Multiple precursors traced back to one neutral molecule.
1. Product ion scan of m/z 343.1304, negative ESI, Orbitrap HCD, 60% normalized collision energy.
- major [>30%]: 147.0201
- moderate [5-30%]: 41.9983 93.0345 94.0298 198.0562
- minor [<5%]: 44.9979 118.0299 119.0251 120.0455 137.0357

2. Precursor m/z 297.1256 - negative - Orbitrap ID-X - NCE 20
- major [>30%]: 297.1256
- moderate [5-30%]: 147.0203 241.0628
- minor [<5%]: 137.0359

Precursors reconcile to 298.1322 from 343.1304 as [M+HCOO]-; 298.1329 from 297.1256 as [M-H]-.
Which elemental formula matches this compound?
C17H18N2O3
What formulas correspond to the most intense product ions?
from the [M-H]- precursor, 241.0628 C13H9N2O3-; 147.0203 C7H3N2O2-
Molecular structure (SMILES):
CC1(C)CC(NC(=O)c2cc[nH]c(=O)c2)c2ccccc2O1
